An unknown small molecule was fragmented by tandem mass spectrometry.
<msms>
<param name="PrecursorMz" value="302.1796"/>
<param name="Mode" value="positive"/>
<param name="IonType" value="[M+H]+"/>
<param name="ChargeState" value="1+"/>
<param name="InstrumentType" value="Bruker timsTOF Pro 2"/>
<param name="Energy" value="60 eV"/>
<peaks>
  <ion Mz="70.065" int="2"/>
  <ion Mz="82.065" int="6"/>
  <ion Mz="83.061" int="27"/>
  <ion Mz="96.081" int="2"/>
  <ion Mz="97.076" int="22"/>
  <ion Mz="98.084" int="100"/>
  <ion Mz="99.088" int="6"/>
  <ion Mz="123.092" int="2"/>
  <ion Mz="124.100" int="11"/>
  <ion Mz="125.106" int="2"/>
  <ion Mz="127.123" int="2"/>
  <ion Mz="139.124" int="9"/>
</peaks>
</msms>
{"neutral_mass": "301.1714", "precursor_ion": "C13H22F2N5O+", "fragments": "98.084 C5H10N2+, 97.076 C5H9N2+, 83.061 C4H7N2+", "formula": "C13H21F2N5O", "rdbe": "5", "groups": "amide; tertiary amine; piperazine; imidazole", "smiles": "CCC(C(N)=O)N1CCN(Cc2nccn2C(F)F)CC1"}
